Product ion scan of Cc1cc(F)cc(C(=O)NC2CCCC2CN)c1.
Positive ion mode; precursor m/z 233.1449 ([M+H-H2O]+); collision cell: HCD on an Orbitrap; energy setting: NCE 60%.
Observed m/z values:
above 30% of base peak: 136.0554 [C8H7FN+]
5-30%: 56.0492 [C3H6N+] 79.0539 [C6H7+] 81.0695 [C6H9+] 153.0819 233.1448 [C14H18FN2+]
below 5%: 53.0383 [C4H5+] 109.0444 [C7H6F+]
